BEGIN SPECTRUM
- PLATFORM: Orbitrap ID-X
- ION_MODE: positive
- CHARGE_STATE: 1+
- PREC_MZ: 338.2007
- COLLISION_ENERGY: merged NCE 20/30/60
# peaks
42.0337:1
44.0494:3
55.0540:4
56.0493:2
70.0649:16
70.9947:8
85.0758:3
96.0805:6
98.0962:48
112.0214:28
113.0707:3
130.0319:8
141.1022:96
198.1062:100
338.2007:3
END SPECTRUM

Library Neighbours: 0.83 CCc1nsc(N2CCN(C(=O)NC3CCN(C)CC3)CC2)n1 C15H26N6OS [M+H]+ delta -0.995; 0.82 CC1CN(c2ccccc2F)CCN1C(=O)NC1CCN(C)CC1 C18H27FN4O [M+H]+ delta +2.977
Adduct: [M+H]+
Formula: C16H27N5OS
Smiles: Cc1nc(CN2CCN(C(=O)NC3CCN(C)CC3)CC2)cs1
